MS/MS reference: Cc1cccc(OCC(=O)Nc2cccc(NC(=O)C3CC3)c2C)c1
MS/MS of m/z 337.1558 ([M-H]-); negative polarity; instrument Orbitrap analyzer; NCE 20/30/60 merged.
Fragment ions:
(337.155,657) [C20H21N2O3-];(279.150,389) [C18H19N2O-];(261.139,38);(229.098,135) [C13H13N2O2-];(211.123,37) [C14H15N2-];(211.088,25) [C13H11N2O-];(199.088,37) [C12H11N2O-];(190.087,205);(189.104,20) [C11H13N2O-];(161.071,53) [C9H9N2O-];(107.050,1000) [C7H7O-]
